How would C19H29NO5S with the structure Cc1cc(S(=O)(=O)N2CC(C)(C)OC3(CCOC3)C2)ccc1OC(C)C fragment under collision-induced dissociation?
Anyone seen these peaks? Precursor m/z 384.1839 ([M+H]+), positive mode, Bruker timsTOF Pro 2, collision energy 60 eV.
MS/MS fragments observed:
Large, above 30% of base peak:
77.039	84.081	107.050	79.055
Medium, 5-30%:
123.044	155.016	83.050	171.012
Small, below 5%:
82.066
CCS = 191.9
